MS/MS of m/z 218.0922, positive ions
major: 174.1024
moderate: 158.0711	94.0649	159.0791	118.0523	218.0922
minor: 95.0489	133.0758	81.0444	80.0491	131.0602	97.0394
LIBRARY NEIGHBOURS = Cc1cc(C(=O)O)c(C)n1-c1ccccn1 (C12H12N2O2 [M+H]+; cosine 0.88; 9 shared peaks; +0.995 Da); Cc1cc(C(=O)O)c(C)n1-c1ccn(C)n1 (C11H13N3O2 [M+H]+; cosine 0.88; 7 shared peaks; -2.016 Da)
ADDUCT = [M+H]+
CANDIDATE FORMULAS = C11H11N3O2 (-0.9 ppm), C8H15ClF3N (+1.9 ppm), C6H12ClN7 (+3.0 ppm)
FORMULA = C11H11N3O2
PRECURSOR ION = C11H12N3O2+
SMILES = Cc1cc(C(=O)O)c(C)n1-c1ncccn1
NAME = 2,5-dimethyl-1-(pyrimidin-2-yl)-1H-pyrrole-3-carboxylic acid
INSTRUMENT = Orbitrap ID-X
COLLISION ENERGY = NCE 15/20/60 merged
